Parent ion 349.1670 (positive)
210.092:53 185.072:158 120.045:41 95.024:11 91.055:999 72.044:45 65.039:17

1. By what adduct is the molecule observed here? [M+H]+
2. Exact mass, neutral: 348.1586
3. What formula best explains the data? C20H20N4O2
4. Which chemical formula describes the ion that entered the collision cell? C20H21N4O2+
5. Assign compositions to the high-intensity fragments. 185.072 C11H9N2O+, 120.045 C7H6NO+, 91.055 C7H7+, 72.044 C3H6NO+
6. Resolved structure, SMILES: CN(C)C(=O)c1ccc(NC(=O)c2cnn(Cc3ccccc3)c2)cc1
7. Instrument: Bruker timsTOF Pro 2
8. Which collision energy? 40 eV
9. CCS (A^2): 199.7
